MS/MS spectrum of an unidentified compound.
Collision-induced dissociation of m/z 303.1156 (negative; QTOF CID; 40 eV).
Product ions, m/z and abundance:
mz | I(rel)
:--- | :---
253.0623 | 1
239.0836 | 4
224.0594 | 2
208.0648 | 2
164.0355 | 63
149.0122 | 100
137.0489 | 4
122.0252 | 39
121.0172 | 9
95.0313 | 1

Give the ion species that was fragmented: [M-H]-. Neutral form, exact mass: 304.1223. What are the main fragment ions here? 164.0355 C8H6NO3-. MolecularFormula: C16H17FN2O3. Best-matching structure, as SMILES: COc1ccc(NC(=O)CNc2ccccc2F)c(OC)c1.
